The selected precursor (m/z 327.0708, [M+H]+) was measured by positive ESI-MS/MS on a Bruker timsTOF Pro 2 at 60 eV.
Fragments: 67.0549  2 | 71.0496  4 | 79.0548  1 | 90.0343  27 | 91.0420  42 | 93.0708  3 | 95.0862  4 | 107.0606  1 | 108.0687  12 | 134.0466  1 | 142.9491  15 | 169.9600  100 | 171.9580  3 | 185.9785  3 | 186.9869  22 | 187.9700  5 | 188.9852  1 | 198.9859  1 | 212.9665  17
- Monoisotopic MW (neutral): 326.0630
- Ion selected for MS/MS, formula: C14H20BrN2O2+
- How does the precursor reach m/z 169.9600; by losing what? C8H15NO2
- Neutral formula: C14H19BrN2O2
- What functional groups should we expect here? amide, pyridine, aryl bromide
- Best-matching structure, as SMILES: CCC1OCCCC1C(=O)Nc1ncc(Br)cc1C
